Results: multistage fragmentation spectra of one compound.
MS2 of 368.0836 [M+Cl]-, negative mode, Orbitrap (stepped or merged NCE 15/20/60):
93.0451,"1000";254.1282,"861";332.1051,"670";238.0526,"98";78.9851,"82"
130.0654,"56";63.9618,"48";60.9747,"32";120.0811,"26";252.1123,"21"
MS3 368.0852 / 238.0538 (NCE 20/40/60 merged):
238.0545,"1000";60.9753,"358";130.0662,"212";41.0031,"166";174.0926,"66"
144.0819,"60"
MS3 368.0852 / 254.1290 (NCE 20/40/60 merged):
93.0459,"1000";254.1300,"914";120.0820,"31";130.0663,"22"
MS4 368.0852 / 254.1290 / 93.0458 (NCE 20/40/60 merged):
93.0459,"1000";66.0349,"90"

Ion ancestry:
C16H19ClN3O3S-, minus C5H7ClN2 gives C11H12NO3S-
C16H19ClN3O3S-, minus CH3ClO2S gives C15H16N3O-, minus C10H11NO gives C5H5N2-
- Give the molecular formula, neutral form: C16H19N3O3S
- SMILES: Cc1ccc(C)c(N(CC(=O)Nc2cccnc2)S(C)(=O)=O)c1
